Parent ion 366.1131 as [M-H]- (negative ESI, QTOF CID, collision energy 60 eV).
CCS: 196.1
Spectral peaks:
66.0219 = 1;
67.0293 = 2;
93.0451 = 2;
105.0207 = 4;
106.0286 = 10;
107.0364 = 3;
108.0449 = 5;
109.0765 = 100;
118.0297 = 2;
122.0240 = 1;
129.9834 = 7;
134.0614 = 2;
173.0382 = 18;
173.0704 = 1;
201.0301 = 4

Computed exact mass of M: 367.1202. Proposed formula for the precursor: C16H20N3O5S-. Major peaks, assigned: 173.0382 C6H9N2O2S-; 109.0765 C6H9N2-; 108.0449 C6H6NO-; 106.0286 C6H4NO-. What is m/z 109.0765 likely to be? C6H9N2-. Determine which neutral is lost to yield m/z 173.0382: C10H11NO3. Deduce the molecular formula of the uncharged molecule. C16H21N3O5S. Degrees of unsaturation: 8. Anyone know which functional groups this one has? carboxylic acid; aniline nitrogen; sulfonamide; benzene ring; pyrazole. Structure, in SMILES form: CC(C)Oc1ccc(C(=O)O)cc1NS(=O)(=O)c1cnn(C(C)C)c1.
